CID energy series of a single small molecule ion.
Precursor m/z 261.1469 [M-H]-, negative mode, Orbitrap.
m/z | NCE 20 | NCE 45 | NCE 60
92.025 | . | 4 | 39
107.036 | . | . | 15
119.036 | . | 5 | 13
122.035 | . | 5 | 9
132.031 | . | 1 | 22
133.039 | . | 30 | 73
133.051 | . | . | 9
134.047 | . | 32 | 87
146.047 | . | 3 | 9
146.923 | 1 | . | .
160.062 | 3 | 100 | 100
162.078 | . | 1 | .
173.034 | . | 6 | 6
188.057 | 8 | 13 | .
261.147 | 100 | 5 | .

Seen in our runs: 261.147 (C12H17N6O-) tops the low-energy scan, 160.062 (C7H6N5-) tops the high-energy scan.
Neutral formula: C12H18N6O. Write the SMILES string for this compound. CC(Nc1ncnc2nc[nH]c12)C(=O)NC(C)(C)C.
